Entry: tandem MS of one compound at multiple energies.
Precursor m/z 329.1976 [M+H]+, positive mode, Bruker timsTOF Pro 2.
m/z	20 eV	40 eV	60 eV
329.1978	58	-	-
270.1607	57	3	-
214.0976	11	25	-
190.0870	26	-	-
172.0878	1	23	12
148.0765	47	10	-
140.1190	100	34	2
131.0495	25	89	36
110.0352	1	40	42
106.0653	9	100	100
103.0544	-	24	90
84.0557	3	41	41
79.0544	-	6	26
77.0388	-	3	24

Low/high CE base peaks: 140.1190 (C7H14N3+) / 106.0653 (C7H8N+).
Fragments: 270.1607 C16H20N3O+; 214.0976 C12H12N3O+; 190.0870 C11H12NO2+; 172.0878 C10H10N3+; 148.0765 C9H10NO+; 140.1190 C7H14N3+; 131.0495 C9H7O+; 110.0352 C4H4N3O+
Formula: C18H24N4O2
Smiles: c1cnn(CC(C)C)c1NC(=O)CC(NC(C)=O)c1ccccc1
